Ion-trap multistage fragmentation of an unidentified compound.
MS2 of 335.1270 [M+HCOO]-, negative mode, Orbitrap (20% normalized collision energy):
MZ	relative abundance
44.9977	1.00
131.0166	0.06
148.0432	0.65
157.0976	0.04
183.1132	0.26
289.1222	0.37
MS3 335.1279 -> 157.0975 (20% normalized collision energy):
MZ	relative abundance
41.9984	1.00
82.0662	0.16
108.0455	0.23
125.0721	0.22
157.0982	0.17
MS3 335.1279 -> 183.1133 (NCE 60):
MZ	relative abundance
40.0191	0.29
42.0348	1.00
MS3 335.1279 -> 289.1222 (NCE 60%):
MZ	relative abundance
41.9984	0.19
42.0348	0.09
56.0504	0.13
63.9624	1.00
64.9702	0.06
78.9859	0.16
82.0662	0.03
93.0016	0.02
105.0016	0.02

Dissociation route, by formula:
C13H23N2O6S- -(C6H10O4S)-> C7H13N2O2-
C13H23N2O6S- -(C4H8O4S)-> C9H15N2O2-
C13H23N2O6S- -(CH2O2)-> C12H21N2O4S-
FORMULA	C12H22N2O4S
SMILES	COC1(CNC(=O)N2CCS(=O)(=O)CC2C)CCC1
